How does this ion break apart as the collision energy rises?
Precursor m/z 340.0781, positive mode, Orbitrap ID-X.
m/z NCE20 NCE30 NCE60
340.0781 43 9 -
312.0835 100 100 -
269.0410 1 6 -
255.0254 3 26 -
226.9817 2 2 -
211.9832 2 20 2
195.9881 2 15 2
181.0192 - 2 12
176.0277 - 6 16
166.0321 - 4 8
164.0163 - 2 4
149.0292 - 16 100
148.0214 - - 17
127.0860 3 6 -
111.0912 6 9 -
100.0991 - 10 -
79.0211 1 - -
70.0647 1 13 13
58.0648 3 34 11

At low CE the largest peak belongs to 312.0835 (C13H18N3O2S2+); by high CE, 149.0292 (C8H7NS+) is largest.
1. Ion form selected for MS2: [M+H]+
2. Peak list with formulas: 312.0835 C13H18N3O2S2+, 255.0254 C10H11N2O2S2+, 211.9832 C8H6NO2S2+, 195.9881 C8H6NOS2+, 149.0292 C8H7NS+, 148.0214 C8H6NS+, 100.0991 C5H12N2+, 70.0647 C4H8N+
3. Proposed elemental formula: C14H17N3O3S2
4. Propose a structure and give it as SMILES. N1CCN(S(=O)(=O)c2ccc3nc(C)sc3c2)C(CC)C1=O
